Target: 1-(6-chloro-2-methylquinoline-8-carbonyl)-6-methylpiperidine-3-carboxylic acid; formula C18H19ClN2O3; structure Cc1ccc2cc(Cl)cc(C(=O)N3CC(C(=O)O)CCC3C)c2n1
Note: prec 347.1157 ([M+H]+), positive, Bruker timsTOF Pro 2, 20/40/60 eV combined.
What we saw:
ProductMz  rel. int.  annotation
347.1158  49  C18H20ClN2O3+
222.0327  8
204.0224  100  C11H7ClNO+
176.0271  22  C10H7ClN+
149.0163  13
141.0582  24  C10H7N+
140.0505  6  C10H6N+
Collision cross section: 177.6
